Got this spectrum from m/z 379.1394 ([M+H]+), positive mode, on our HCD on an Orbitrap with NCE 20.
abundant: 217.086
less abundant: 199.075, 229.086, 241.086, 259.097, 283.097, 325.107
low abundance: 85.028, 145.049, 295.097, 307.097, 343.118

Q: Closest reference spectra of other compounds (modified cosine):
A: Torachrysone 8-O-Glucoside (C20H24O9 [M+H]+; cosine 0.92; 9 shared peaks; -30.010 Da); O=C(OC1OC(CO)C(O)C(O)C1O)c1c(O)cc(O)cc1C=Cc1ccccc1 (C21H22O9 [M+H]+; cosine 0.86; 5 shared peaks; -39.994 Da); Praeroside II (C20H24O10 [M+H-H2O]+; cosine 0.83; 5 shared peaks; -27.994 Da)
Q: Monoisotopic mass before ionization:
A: 378.1315
Q: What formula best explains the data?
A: C19H22O8
Q: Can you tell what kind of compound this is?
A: Organooxygen compounds / Carbohydrates and carbohydrate conjugates
Q: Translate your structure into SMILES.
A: CC(=O)c1c(C)cc2cccc(O)c2c1OC1OC(CO)C(O)C(O)C1O
Q: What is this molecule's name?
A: Ethanone, 1-[1-(beta-D-glucopyranosyloxy)-8-hydroxy-3-methyl-2-naphthalenyl]-
